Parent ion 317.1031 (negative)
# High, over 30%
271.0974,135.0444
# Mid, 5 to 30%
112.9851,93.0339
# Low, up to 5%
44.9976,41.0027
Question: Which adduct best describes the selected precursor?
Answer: [M+HCOO]-
Question: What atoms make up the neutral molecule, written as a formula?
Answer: C16H16O4
Question: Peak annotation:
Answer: 271.0974 C16H15O4-; 41.0027 C2HO-
Question: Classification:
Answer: Linear 1,3-diarylpropanoids
Question: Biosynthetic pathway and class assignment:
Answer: Shikimates and Phenylpropanoids / Flavonoids
Question: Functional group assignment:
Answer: ketone; phenol; methoxy; benzene ring
Question: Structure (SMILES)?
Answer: COc1cc(O)ccc1CCC(=O)c1ccc(O)cc1
Question: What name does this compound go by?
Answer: Loureirin C
Question: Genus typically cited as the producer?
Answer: Dracaena
Question: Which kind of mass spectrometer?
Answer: Orbitrap ID-X
Question: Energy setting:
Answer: merged NCE 15/20/60
